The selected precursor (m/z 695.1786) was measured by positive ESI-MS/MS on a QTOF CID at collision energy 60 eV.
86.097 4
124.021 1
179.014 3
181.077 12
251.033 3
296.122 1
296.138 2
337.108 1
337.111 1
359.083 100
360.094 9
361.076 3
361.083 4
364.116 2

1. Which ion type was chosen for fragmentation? [2M+Na]+
2. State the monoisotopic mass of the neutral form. 336.0944
3. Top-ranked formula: C16H17FN2O3S
4. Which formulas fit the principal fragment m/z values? 181.077 C9H10FN2O+
5. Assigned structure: Cc1ccc(S(=O)(=O)CC(C)NC(=O)c2ccncc2F)cc1
6. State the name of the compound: 3-fluoro-N-[1-(4-methylbenzenesulfonyl)propan-2-yl]pyridine-4-carboxamide
